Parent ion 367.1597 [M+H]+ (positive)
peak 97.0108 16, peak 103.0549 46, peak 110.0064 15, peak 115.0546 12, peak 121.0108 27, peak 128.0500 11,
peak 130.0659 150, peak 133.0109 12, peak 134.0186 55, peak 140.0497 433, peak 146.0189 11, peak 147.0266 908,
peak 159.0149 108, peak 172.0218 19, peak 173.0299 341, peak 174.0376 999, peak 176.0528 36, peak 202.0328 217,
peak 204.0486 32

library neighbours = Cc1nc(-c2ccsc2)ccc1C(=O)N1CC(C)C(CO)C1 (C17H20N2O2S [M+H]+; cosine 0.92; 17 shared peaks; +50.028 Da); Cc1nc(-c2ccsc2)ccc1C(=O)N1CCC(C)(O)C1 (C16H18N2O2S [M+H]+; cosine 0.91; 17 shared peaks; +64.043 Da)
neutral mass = 366.1514
formula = C20H22N4OS
smiles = c1sccc1-c1ccc(C(=O)N2CCC(Cn3cccn3)CC2)c(C)n1
instrument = Bruker timsTOF Pro 2
collision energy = 60 eV
ccs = 194.6
